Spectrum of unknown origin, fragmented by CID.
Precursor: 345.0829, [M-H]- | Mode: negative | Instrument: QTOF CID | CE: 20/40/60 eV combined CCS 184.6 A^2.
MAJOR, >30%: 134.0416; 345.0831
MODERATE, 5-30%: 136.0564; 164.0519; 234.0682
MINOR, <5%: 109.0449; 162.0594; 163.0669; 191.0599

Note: [M-H]- assumed; M = 345.0829 + 1.0073 = 346.0902 Da.
Elemental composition C16H15FN4O2S (+0.6 ppm, RDBE 11), picked from 101 formulas within 10 ppm.
Interpreting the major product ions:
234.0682 C11H9FN3O2-, loss of C5H5NS
163.0669 C9H8FN2-, loss of C7H6N2O2S
So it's c1(CCNC(=O)c2nn(-c3ccc(F)cc3C)cc2O)cscn1, which fits C16H15FN4O2S.
